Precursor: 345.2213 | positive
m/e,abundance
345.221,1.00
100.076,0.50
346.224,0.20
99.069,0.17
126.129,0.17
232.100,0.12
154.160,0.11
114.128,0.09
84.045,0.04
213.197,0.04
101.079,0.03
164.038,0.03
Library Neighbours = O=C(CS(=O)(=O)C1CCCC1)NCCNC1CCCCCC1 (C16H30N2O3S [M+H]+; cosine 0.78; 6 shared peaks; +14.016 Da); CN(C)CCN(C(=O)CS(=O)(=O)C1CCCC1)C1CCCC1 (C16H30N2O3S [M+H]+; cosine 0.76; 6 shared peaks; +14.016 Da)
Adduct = [M+H]+
Neutral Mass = 344.2134
Formula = C17H32N2O3S
Smiles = CC1CC(C)CN(CC(C)NC(=O)CS(=O)(=O)C2CCCC2)C1
Instrument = Bruker timsTOF Pro 2
Collision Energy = 20/40/60 eV combined
Ccs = 180.3
